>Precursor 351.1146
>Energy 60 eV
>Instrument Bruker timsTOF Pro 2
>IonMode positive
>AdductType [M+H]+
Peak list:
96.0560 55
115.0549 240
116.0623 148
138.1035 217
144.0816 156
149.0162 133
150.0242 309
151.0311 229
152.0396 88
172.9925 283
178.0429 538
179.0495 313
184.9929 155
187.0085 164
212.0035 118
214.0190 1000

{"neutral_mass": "350.1065", "precursor_ion": "C17H21Cl2N4+", "fragments": "214.0190 C10H10Cl2N+; 179.0495 C10H10ClN+; 178.0429 C10H9ClN+", "formula": "C17H20Cl2N4", "rdbe": "9", "groups": "tertiary amine; benzene ring; aryl chloride", "smiles": "n12c(nnc1CN1CCc3cc(Cl)cc(Cl)c3C1)CCCCC2"}
